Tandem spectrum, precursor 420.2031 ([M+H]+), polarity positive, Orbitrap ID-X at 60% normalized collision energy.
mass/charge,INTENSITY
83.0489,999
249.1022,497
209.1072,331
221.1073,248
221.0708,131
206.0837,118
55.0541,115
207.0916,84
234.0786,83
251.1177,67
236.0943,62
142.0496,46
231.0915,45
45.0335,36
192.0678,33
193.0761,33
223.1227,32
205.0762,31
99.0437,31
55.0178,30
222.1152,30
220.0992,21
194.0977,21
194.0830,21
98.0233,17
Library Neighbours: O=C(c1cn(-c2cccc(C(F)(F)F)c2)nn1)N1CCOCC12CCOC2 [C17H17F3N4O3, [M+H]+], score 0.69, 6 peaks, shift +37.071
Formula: C23H25N5O3
Fragments: 142.0496 C6H8NO3+, 99.0437 C5H7O2+, 83.0489 C5H7O+, 55.0541 C4H7+, 45.0335 C2H5O+
Class: Azoles
Smiles: CCc1ccc(-n2nnc(C(=O)N3CCC4(CC3)OCCO4)c2-c2cccnc2)cc1
